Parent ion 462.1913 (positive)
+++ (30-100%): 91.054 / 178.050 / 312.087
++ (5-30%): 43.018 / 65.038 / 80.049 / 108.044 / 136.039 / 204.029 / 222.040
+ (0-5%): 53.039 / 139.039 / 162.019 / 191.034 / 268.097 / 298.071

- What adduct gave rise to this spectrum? [M+H]+
- Enter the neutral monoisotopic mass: 461.1838
- Give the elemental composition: C27H27NO6
- Are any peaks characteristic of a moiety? 91.054 = benzyl/tropylium
- Top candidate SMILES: CCCCOc1ccccc1C1C(C(=O)OCc2ccccc2)=C(N)Oc2cc(C)oc(=O)c21
- Instrument: Orbitrap ID-X, MSn scans merged into one pseudo-MS2
- Energy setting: NCE 15/20/40/60 merged
